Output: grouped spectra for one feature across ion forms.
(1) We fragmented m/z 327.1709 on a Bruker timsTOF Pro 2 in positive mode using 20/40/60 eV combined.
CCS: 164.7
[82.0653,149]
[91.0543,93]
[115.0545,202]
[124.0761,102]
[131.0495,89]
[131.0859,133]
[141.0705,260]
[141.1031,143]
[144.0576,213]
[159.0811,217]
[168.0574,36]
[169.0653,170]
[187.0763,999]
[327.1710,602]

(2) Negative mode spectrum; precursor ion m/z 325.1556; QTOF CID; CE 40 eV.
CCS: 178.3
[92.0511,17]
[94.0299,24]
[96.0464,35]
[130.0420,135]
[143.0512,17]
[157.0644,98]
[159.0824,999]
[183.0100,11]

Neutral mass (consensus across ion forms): 326.1636 from 327.1709 as [M+H]+; 326.1629 from 325.1556 as [M-H]-
{"formula": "C19H22N2O3", "fragments": "from the [M+H]+ precursor, 187.0763 C12H11O2+, 159.0811 C11H11O+, 144.0576 C10H8O+, 141.0705 C11H9+, 115.0545 C9H7+", "smiles": "Cc1noc(C)c1CCNC(=O)C1CC12CCOc1ccccc12"}
